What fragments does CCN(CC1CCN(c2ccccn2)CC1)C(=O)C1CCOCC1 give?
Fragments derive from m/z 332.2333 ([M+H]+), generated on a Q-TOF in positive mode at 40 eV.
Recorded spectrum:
strong (>30%): 175.124 [C11H15N2+]
medium (5-30%): 85.065 [C5H9O+] 107.061 [C6H7N2+]
weak (<5%): 67.054 [C5H7+] 121.076 [C7H9N2+] 124.112 [C8H14N+] 173.108 [C11H13N2+] 220.181 [C13H22N3+] 332.233 [C19H30N3O2+]
